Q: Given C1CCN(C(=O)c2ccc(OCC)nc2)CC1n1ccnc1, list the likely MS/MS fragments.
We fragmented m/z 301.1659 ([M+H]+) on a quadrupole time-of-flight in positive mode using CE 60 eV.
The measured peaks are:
Large (30-100%): 94.0295 [C5H4NO+]; 122.0246 [C6H4NO2+]
Medium (5-30%): 66.0341 [C4H4N+]
Small (0-5%): 150.0558 [C8H8NO2+]
